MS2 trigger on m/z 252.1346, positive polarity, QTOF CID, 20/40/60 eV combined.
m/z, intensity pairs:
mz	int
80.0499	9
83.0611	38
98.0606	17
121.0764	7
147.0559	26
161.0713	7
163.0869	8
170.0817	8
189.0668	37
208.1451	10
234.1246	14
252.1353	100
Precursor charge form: [M+H]+
Neutral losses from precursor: H2O (water) to 234.1246
Assigned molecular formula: C12H17N3O3
Translate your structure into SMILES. CCN1C(=O)CCC(C(=O)O)C1c1ccnn1C
